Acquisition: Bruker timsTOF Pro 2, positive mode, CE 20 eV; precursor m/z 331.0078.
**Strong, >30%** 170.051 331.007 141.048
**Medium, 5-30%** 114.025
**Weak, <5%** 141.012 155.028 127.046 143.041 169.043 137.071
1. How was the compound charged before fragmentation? [M+H]+
2. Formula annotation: C13H12Cl2N2O2S
3. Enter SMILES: Cc1ncsc1NC(=O)C(C)Oc1ccc(Cl)cc1Cl
